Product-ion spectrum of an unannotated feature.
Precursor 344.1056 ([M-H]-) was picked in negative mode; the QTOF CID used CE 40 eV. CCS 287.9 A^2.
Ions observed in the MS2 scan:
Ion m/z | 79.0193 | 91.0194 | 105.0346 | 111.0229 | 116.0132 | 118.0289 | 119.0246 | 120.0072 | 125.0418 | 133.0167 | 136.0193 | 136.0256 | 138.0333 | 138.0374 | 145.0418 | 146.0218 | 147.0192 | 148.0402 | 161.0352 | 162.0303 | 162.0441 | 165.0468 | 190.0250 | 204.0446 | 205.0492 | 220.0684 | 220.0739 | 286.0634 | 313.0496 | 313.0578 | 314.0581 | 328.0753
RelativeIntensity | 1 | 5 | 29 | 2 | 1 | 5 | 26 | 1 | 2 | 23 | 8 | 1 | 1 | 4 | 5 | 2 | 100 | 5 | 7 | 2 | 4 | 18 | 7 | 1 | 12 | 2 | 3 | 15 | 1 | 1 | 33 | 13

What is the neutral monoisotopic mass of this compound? 345.1125
Give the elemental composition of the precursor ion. C17H15FN3O4-
Annotate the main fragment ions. 328.0753 C16H11FN3O4-; 314.0581 C15H9FN3O4-; 286.0634 C14H9FN3O3-; 161.0352 C8H5N2O2-; 105.0346 C7H5O-
Write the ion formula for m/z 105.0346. C7H5O-
What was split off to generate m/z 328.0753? CH4
Molecular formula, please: C17H16FN3O4
Number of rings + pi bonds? 11
Can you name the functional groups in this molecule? phenol; methoxy; aniline nitrogen; benzene ring; aryl fluoride
Predicted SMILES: COc1ccc(-c2noc(NCc3ccc(O)c(F)c3)n2)cc1OC
